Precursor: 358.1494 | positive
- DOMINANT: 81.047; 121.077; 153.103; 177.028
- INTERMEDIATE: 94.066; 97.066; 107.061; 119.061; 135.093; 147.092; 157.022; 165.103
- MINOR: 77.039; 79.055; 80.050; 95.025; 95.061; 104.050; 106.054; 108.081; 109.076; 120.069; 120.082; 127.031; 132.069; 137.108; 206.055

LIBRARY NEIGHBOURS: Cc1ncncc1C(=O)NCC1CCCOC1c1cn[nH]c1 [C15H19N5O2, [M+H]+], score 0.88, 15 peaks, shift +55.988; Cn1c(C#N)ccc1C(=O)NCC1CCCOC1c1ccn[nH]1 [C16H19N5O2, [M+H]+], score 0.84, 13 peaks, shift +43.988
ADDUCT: [M+H]+
CANDIDATE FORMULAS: C10H21F6N5S (-0.2 ppm), C18H20FN5S (-0.6 ppm), C15H18F3N5O2 (+2.4 ppm), C17H25ClFN3S (-5.7 ppm), C17H21F2NO5 (+9.4 ppm); 65 CHNOPSFCl formulas within 10 ppm
FORMULA: C15H18F3N5O2
PRECURSOR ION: C15H19F3N5O2+
FRAGMENTS: 177.028 C6H4F3N2O+; 97.066 C6H9O+
SMILES: C1CCOC(c2cn[nH]c2)C1CNC(=O)c1ccnn1CC(F)(F)F
NAME: N-{[(2R,3S)-2-(1H-pyrazol-4-yl)oxan-3-yl]methyl}-1-(2,2,2-trifluoroethyl)-1H-pyrazole-5-carboxamide
INSTRUMENT: Bruker timsTOF Pro 2
COLLISION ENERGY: 40 eV
CCS: 180.2
